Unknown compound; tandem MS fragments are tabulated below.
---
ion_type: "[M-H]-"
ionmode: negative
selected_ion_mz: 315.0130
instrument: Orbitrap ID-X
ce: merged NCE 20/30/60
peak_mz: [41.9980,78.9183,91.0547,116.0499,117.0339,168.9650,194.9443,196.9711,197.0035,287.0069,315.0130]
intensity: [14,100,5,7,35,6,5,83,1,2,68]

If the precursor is [M-H]-, then M = 315.0130 + 1.0073 = 316.0203 Da.
The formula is C15H13BrN2O (-2.7 ppm, RDBE 10).
Peak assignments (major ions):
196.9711 C7H6BrN2-, loss of C8H6O
117.0339 C8H5O-, loss of C7H7BrN2
116.0499 C8H6N-, loss of C7H6BrNO
91.0547 C7H7-, loss of C8H5BrN2O
78.9183 Br-, loss of C15H12N2O; bromide
41.9980 CNO-, loss of C14H12BrN; cyanate
Give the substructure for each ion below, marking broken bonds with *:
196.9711 *NN=Cc1ccc(Br)cc1
117.0339 *C(=O)Cc1ccccc1
91.0547 *Cc1ccccc1
ID: O=C(Cc1ccccc1)NN=Cc1ccc(Br)cc1  FORMULA: C15H13BrN2O
